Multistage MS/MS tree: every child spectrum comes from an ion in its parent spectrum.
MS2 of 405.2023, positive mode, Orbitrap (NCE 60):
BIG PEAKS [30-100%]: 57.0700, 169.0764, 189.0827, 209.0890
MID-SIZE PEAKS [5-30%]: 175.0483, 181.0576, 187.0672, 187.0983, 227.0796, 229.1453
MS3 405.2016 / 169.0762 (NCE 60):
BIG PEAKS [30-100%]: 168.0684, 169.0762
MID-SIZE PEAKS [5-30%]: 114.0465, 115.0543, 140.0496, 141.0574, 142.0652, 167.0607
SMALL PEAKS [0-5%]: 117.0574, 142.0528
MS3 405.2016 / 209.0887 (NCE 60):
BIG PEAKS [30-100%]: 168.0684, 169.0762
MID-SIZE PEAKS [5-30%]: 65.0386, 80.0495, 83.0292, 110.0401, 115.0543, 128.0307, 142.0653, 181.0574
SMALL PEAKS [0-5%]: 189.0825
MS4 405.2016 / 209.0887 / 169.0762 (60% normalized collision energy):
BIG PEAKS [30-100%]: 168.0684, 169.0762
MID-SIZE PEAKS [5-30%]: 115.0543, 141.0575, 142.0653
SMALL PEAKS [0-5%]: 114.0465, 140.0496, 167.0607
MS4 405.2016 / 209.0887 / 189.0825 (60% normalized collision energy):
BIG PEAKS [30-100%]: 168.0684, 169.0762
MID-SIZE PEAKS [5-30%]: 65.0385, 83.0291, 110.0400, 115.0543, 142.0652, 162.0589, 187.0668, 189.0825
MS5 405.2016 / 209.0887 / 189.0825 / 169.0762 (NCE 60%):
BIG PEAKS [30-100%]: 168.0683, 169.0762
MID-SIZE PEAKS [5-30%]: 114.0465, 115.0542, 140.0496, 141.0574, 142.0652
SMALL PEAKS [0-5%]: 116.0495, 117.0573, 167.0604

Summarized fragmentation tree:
C20H24F3N6+, minus C9H13FN4 gives C11H11F2N2+, minus F2H2 gives C11H9N2+
C20H24F3N6+, minus C9H13FN4 gives C11H11F2N2+, minus FH gives C11H10FN2+, minus FH gives C11H9N2+
adduct: [M+H]+
formula: C20H23F3N6
smiles: CC(C)(C)c1ccc2nnc(C3CCN(c4ncccc4C(F)(F)F)CC3)n2n1
